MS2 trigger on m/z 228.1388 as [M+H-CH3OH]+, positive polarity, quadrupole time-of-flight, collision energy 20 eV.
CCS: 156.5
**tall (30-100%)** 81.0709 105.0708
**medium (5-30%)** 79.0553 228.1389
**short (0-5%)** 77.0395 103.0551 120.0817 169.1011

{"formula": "C16H21NO2", "smiles": "COCc1cccc(CNC(=O)CC2C=CCC2)c1"}
